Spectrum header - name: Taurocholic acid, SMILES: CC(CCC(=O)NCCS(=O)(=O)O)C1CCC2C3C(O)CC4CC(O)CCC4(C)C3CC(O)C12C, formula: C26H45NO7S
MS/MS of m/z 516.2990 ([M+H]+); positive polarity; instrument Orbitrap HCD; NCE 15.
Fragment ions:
Tall (above 30% of base peak): 462.2667	480.2775 | Medium (5-30%): 337.2524	498.2880 | Short (below 5%): 319.2413
